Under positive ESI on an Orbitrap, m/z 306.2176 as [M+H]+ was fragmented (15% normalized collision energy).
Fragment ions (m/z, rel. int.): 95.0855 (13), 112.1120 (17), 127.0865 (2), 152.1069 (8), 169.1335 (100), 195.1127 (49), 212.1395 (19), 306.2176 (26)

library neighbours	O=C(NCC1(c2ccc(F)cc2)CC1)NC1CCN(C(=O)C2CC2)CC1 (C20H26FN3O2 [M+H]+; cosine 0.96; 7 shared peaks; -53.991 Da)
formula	C17H27N3O2
smiles	O=C(NCC1=CCCCC1)NC1CCN(C(=O)C2CC2)CC1
